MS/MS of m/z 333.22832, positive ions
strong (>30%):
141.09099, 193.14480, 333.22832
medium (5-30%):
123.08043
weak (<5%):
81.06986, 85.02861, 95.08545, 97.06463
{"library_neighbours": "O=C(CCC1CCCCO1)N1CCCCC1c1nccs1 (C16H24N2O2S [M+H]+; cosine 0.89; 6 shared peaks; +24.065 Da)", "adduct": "[M+H]+", "formula": "C18H28N4O2", "precursor_ion": "C18H29N4O2+", "fragments": "193.14480 C10H17N4+, 141.09099 C8H13O2+, 123.08043 C8H11O+", "smiles": "O1CCCCC1CCC(=O)N1CCN(c2cc(C3CC3)[nH]n2)CC1", "instrument": "Orbitrap ID-X", "collision_energy": "NCE 20"}
